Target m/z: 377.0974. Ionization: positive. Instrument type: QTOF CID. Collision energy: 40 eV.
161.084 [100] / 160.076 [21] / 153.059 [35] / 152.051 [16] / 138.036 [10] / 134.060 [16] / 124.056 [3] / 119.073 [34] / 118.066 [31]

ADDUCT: [M+H]+
FORMULA: C18H17FN2O4S
PRECURSOR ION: C18H18FN2O4S+
FRAGMENTS: 161.084 C10H11NO+, 152.051 C8H7FNO+, 134.060 C8H8NO+, 119.073 C8H9N+, 118.066 C8H8N+
NAME: 1-{5-[(5-fluoro-3,4-dihydro-2H-1,4-benzoxazin-4-yl)sulfonyl]-2,3-dihydro-1H-indol-1-yl}ethan-1-one
SMILES: CC(=O)N1CCc2cc(S(=O)(=O)N3CCOc4cccc(F)c43)ccc21
